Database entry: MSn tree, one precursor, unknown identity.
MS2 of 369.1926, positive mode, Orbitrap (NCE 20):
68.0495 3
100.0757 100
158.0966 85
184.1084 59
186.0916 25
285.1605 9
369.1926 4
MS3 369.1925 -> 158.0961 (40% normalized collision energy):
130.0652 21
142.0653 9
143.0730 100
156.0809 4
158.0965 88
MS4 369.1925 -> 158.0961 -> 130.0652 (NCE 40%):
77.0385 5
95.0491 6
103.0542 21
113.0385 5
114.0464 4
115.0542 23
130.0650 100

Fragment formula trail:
C20H25N4O3+ -(C9H13N3O3)-> C11H12N+ -(C2H4)-> C9H8N+
Q: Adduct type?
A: [M+H]+
Q: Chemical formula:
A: C20H24N4O3
Q: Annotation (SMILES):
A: CCc1cccc2c(CC(=O)N3CC(OC)CC3c3nnc(C)o3)c[nH]c12
